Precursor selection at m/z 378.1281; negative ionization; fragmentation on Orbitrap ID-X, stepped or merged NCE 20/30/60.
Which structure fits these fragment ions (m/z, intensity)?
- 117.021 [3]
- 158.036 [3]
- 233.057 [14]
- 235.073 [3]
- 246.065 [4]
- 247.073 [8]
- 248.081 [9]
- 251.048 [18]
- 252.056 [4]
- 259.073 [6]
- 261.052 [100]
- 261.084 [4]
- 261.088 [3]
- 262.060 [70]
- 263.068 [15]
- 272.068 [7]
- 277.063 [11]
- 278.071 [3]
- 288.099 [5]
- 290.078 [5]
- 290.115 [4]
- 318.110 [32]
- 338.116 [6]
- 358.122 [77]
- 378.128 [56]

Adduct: [M-H]-
Candidate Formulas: C13H17N9O5 (+0.3 ppm), C9H24F2N7O3PS (-3.5 ppm), C16H16F3N7O (-3.9 ppm); 55 CHNOPSFCl formulas within 5 ppm
Formula: C16H16F3N7O
Neutral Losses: FH (hydrogen fluoride) to 358.122
Groups: secondary amine, nitrile, pyridine, morpholine, trifluoromethyl
Smiles: N#Cc1cnc(Nc2cc(NCC3CNCCO3)c(C(F)(F)F)cn2)cn1
